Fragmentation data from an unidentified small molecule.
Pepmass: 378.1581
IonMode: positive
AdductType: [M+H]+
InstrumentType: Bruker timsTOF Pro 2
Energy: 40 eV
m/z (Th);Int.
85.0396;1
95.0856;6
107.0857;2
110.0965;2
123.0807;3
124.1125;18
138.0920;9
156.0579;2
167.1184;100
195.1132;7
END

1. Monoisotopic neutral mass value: 377.1506
2. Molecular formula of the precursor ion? C19H25ClN3O3+
3. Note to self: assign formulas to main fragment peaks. 195.1132 C10H15N2O2+, 167.1184 C9H15N2O+, 138.0920 C8H12NO+, 124.1125 C8H14N+, 95.0856 C7H11+
4. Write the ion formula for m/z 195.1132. C10H15N2O2+
5. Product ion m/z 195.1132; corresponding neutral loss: C9H10ClNO
6. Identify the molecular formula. C19H24ClN3O3
7. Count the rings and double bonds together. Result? 9
8. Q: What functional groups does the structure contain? amide, imide, urea, benzene ring, aryl chloride
9. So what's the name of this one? N-(2-chloro-4,6-dimethylphenyl)-2-{8-methyl-2,4-dioxo-1,3-diazaspiro[4.5]decan-3-yl}acetamide
10. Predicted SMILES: Cc1cc(C)c(NC(=O)CN2C(=O)NC3(CCC(C)CC3)C2=O)c(Cl)c1
